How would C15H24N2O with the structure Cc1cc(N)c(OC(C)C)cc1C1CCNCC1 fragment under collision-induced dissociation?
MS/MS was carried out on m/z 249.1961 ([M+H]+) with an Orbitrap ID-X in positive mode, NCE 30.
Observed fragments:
intense (>30%): 84.0804 [C5H10N+]
moderate (5-30%): 56.0492 [C3H6N+], 124.0754 [C7H10NO+], 166.1224 [C10H16NO+], 55.0540 [C4H7+]
faint (<5%): 82.0648 [C5H8N+], 249.1960 [C15H25N2O+]
